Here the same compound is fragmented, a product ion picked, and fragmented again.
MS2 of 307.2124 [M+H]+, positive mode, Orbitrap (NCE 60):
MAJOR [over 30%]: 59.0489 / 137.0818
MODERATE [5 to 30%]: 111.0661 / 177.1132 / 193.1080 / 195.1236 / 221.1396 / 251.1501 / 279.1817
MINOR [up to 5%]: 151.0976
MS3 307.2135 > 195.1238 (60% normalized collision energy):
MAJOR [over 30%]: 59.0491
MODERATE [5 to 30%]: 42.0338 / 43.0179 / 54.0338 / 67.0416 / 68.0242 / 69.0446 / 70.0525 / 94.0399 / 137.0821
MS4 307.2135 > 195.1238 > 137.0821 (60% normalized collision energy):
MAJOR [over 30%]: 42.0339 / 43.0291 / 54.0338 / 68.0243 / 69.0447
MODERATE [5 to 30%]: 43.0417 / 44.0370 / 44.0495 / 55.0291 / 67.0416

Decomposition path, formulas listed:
C16H27N4O2+ -(C7H12O)-> C9H15N4O+ -(C3H6O)-> C6H9N4+
FORMULA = C16H26N4O2
SMILES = COCCn1c(C2CCC2)nnc1N1CCOC2(CCC2)C1
